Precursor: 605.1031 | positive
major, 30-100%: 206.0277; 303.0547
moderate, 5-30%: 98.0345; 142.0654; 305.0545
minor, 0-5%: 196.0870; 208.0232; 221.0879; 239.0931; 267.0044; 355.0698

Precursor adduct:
[2M+H]+
Top-ranked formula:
C13H10N4O3S
Which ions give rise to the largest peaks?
303.0547 C13H11N4O3S+, 142.0654 C10H8N+, 98.0345 C3H4N3O+
From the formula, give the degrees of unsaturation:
11
Which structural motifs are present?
aniline nitrogen, sulfonamide, benzene ring
Annotated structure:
c1cc2c3c(cccc3c1)N(Cc1nc(=O)[nH][nH]1)S2(=O)=O
Which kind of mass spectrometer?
Bruker timsTOF Pro 2
Energy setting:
40 eV
Collision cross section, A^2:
228.5
